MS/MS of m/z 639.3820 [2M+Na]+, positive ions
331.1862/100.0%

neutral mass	308.1961
formula	C14H24N6O2
fragments	331.1862 C14H24N6NaO2+
rdbe	6
instrument	Bruker timsTOF Pro 2
collision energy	20 eV
ccs	243.9
